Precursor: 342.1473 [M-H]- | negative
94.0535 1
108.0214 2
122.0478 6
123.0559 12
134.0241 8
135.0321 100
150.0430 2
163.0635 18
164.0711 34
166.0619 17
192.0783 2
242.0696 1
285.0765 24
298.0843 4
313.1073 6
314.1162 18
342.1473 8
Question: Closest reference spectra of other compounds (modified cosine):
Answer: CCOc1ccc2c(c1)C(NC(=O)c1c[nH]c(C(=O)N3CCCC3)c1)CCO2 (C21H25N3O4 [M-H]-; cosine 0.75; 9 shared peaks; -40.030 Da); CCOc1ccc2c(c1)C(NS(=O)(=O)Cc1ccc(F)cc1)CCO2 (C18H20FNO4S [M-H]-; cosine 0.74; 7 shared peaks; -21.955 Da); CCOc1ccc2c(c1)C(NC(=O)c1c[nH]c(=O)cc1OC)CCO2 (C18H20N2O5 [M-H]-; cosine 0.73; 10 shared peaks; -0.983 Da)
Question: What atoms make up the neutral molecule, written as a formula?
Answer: C18H21N3O4
Question: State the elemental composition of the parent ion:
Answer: C18H20N3O4-
Question: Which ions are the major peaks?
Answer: 314.1162 C16H16N3O4-, 285.0765 C14H11N3O4-, 164.0711 C9H10NO2-, 163.0635 C9H9NO2-, 135.0321 C7H5NO2-
Question: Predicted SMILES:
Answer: C1(NC(=O)c2cnc(CC)[nH]c2=O)CCOc2ccc(OCC)cc21
Question: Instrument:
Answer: Bruker timsTOF Pro 2
Question: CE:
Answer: 40 eV
Question: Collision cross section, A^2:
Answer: 186.3
